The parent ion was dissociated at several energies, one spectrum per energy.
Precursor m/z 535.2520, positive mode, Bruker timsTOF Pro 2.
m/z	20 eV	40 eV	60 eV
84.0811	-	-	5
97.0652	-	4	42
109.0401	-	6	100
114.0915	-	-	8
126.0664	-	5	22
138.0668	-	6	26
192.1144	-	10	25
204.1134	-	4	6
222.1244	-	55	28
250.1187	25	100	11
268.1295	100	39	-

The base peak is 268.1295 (C12H18N3O4+) when the collision energy is low and 109.0401 (C5H5N2O+) when it is high.
ADDUCT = [2M+H]+
FORMULA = C12H17N3O4
SMILES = Cc1cc(C(=O)NCC2(C(=O)O)CCOCC2)n[nH]1
NAME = 4-{[(5-methyl-1H-pyrazol-3-yl)formamido]methyl}oxane-4-carboxylic acid
